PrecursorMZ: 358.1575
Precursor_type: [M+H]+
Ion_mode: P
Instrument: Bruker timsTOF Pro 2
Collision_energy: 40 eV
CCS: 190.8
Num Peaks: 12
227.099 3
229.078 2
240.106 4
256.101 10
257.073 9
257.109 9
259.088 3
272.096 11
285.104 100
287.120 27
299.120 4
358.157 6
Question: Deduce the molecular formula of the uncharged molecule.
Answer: C19H20FN3O3
Question: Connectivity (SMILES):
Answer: CCn1c(-c2ccc(OCC(=O)NC)c(OC)c2)nc2cc(F)ccc21
